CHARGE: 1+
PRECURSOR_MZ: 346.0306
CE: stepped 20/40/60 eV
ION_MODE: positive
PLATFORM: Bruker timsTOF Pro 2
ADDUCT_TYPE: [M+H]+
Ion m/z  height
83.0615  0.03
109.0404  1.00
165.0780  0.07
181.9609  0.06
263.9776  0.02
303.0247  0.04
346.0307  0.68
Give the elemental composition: C14H12BrN5O. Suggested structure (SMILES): Cn1nccc1C(=O)Nc1cnn(-c2ccccc2Br)c1.
